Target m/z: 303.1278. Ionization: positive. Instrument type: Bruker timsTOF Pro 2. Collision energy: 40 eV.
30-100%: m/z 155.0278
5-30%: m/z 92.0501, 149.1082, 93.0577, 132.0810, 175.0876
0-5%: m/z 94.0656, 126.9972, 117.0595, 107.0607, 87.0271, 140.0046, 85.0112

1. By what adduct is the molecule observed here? [M+H]+
2. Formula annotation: C15H18N4OS
3. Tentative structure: CCc1cnc(NC(=O)N(Cc2ccccn2)C2CC2)s1
